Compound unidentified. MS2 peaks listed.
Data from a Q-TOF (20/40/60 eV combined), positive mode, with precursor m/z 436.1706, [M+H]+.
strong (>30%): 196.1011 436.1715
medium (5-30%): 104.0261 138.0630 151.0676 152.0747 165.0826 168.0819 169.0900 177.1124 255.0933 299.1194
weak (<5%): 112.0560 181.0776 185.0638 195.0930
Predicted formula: C21H26FN3O4S
What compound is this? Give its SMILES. CCN(CC)C(=O)c1ccc(S(=O)(=O)Nc2cc(F)cc(N3CCOCC3)c2)cc1
